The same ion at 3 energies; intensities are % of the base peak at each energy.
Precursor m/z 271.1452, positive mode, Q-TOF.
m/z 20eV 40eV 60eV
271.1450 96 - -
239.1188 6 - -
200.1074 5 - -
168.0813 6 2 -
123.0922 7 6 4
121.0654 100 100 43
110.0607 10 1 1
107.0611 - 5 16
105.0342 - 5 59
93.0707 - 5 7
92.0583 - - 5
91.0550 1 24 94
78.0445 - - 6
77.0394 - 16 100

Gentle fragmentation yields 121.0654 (C8H9O+) as the main ion, while stronger fragmentation makes 77.0394 (C6H5+) the main ion.
1. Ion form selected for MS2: [M+H]+
2. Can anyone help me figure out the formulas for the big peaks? 121.0654 C8H9O+, 107.0611 C6H7N2+, 105.0342 C7H5O+, 91.0550 C7H7+, 77.0394 C6H5+
3. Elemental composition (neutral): C16H18N2O2
4. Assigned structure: CCN(C(=O)C(OC)c1ccccc1)c1cccnc1
